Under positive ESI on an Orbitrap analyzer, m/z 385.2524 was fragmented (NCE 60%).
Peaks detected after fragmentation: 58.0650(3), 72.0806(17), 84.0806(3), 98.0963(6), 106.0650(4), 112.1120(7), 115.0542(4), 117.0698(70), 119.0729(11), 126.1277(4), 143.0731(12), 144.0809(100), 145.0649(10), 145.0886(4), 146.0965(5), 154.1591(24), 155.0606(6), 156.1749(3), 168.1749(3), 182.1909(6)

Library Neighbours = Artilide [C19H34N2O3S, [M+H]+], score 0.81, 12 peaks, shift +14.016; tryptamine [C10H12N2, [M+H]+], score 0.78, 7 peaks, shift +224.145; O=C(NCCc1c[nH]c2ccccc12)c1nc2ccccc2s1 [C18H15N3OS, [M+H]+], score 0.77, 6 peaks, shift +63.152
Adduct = [M+H]+
Candidate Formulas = C20H36N2O3S (+1.2 ppm), C20H34ClFN4 (-1.2 ppm), C12H32N8O6 (+1.7 ppm), C21H29FN6 (+3.5 ppm); 20 CHNOPSFCl formulas within 5 ppm
Formula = C20H36N2O3S
Precursor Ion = C20H37N2O3S+
Class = Benzene and substituted derivatives / Phenylbutylamines
Groups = alcohol, tertiary amine, aniline nitrogen, sulfonamide, benzene ring
Smiles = CCCCCCCN(CC)CCCC(O)c1ccc(NS(C)(=O)=O)cc1
Name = Ibutilide
